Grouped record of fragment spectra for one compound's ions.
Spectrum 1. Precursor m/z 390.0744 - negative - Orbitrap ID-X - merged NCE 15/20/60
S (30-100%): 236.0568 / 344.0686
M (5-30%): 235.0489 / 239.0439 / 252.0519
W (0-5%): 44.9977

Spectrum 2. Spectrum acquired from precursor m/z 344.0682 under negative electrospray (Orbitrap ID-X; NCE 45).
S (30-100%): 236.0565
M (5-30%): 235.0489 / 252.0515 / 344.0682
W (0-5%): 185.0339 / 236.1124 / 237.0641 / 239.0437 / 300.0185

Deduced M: 345.0762 from 390.0744 as [M+HCOO]-; 345.0755 from 344.0682 as [M-H]-.
FORMULA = C14H14F3N3O2S
FRAGMENTS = from the [M+HCOO]- precursor, 344.0686 C14H13F3N3O2S-; 235.0489 C12H6F3N2-
SMILES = CN(C)S(=O)(=O)c1ccc(Nc2cccc(C(F)(F)F)c2)nc1
